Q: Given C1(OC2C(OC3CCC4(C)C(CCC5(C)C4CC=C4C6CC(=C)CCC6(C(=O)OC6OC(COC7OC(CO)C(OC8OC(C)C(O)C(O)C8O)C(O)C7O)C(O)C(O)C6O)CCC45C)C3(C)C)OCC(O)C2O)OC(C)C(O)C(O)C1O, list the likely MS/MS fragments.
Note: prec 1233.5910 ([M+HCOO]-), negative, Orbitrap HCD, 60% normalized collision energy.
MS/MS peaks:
intense (over 30%)	101.0237	71.0133 [C3H3O2-]	85.0287	73.0294 [C3H5O2-]	131.0346 [C5H7O4-]
